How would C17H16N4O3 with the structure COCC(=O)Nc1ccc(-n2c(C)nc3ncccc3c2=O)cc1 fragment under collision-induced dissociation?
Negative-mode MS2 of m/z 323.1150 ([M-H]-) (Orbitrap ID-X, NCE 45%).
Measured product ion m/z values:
big peaks [above 30% of base peak]:
251.093 323.114
mid-size peaks [5-30%]:
131.060 159.043 160.051 191.033 203.081 208.087
